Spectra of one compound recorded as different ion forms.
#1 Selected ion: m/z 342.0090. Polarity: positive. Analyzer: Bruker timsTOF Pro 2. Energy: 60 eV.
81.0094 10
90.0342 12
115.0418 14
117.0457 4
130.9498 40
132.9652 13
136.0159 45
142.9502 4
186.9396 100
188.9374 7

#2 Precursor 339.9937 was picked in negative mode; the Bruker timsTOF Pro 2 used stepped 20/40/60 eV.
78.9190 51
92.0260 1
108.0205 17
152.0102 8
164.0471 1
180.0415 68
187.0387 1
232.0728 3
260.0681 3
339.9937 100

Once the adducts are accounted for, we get 341.0017 from 342.0090 as [M+H]+; 341.0010 from 339.9937 as [M-H]-.
Elemental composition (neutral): C12H12BrN3O4. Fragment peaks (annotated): from the [M+H]+ precursor, 186.9396 C6H4BrO2+; 136.0159 C5H2N3O2+; 132.9652 C4H6Br+; 130.9498 C4H4Br+; 81.0094 C3HN2O+. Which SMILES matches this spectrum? CCOC(=O)c1cc(NC(=O)c2oc(Br)cc2C)[nH]n1.
